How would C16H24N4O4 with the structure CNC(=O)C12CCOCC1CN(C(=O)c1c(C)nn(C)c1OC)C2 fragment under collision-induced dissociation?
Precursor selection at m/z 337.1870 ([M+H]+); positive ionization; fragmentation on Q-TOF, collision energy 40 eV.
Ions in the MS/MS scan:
LARGE (>30%): 153.066 [C7H9N2O2+]. MEDIUM (5-30%): 138.043 [C6H6N2O2+], 126.092 [C7H12NO+]. SMALL (<5%): 137.035 [C6H5N2O2+].
Ion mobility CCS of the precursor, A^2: 178.4
